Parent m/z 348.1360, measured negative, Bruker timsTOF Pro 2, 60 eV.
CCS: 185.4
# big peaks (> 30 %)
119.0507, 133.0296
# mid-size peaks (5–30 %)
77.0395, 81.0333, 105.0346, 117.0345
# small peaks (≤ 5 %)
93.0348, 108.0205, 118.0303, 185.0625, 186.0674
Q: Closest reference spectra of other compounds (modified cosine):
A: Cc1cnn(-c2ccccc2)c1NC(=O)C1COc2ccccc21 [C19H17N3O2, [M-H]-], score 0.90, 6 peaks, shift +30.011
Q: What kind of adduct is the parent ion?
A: [M-H]-
Q: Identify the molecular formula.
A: C20H19N3O3
Q: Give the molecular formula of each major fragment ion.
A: 133.0296 C8H5O2-; 119.0507 C8H7O-; 77.0395 C6H5-
Q: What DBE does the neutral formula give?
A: 13
Q: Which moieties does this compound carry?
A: amide; methoxy; benzene ring; pyrazole
Q: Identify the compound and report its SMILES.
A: COc1ccc(Cn2nccc2NC(=O)C2COc3ccccc32)cc1
